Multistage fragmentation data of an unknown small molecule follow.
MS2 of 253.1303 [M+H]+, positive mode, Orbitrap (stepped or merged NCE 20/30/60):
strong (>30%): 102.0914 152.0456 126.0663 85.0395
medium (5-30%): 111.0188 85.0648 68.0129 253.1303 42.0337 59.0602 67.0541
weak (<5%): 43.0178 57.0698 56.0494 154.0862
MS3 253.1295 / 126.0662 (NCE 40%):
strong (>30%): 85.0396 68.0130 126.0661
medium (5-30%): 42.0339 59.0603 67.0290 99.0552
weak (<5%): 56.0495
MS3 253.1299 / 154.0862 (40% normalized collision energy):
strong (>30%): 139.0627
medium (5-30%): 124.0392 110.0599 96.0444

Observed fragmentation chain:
C11H17N4O3+, minus C6H9NO2 gives C5H8N3O+
1. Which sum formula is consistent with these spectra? C11H16N4O3
2. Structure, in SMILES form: COc1cc(NC(=O)NCC2CCCO2)ncn1
